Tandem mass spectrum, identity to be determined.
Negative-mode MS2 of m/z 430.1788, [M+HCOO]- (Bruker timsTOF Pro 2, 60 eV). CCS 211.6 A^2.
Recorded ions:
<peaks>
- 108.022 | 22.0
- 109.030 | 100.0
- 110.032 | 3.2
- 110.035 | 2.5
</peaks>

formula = C21H24FN3O3
smiles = O=C(NCC1COc2ccccc2O1)NC1CCN(c2ccc(F)cc2)CC1
name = 1-[(2,3-dihydro-1,4-benzodioxin-2-yl)methyl]-3-[1-(4-fluorophenyl)piperidin-4-yl]urea
